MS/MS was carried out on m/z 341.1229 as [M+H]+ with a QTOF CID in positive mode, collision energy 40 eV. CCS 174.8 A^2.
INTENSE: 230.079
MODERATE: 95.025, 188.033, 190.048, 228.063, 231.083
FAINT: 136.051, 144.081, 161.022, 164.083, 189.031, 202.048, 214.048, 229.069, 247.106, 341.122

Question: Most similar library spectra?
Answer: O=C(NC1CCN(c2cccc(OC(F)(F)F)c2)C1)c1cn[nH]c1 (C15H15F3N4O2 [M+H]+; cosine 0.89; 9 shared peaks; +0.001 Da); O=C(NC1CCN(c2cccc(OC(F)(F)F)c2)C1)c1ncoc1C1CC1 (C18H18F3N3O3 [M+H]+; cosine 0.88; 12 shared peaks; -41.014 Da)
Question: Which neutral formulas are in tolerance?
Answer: C15H15F3N4O2 (+2.7 ppm), C13H21FO9 (-3.9 ppm), C15H24ClF2O2P (-4.2 ppm), C20H20O3S (+6.8 ppm); 77 CHNOPSFCl formulas within 10 ppm
Question: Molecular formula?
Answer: C15H15F3N4O2
Question: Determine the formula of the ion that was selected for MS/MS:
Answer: C15H16F3N4O2+
Question: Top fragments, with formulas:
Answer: 230.079 C11H11F3NO+, 188.033 C8H5F3NO+, 95.025 C4H3N2O+
Question: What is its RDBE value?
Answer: 9
Question: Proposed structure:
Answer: O=C(NC1CCN(c2cccc(OC(F)(F)F)c2)C1)c1cc[nH]n1
